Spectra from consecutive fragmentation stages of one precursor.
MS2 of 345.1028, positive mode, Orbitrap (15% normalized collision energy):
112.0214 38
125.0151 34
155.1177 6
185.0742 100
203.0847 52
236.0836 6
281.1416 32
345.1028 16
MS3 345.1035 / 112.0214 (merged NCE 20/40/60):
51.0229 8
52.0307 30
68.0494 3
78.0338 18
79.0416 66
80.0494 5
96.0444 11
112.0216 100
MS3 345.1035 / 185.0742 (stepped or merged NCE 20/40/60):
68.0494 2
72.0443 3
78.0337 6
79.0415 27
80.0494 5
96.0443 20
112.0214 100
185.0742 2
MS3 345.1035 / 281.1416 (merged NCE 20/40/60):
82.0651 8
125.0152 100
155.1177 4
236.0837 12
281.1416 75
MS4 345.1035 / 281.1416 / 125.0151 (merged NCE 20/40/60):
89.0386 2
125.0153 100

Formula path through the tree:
C15H22ClN2O3S+, minus C10H16ClNO3 gives C5H6NS+
C15H22ClN2O3S+, minus C7H9ClO2 gives C8H13N2OS+
1. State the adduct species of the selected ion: [M+H]+
2. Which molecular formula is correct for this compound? C15H21ClN2O3S
3. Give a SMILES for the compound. CN(C)C(=O)C1CCN(S(=O)(=O)Cc2ccc(Cl)cc2)CC1
